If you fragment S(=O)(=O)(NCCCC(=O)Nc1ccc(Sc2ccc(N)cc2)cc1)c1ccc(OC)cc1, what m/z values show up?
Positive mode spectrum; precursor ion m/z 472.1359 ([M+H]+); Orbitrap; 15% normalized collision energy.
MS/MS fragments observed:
[124.022,9%]; [171.011,50%]; [216.072,4%]; [217.080,57%]; [256.064,100%]; [285.107,9%]; [472.137,5%]
